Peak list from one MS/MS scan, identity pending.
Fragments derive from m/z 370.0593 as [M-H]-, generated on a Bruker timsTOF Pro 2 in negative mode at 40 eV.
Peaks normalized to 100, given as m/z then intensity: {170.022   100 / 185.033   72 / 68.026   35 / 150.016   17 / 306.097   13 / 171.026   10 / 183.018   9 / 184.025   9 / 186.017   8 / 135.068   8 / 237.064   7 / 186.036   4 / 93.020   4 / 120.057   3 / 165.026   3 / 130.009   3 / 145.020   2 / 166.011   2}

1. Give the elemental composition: C14H12F3N5O2S
2. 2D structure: N#Cc1ccc(S(=O)(=O)NC2CCCn3ncnc32)c(C(F)(F)F)c1
3. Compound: 4-cyano-N-{5H,6H,7H,8H-[1,2,4]triazolo[1,5-a]pyridin-8-yl}-2-(trifluoromethyl)benzene-1-sulfonamide
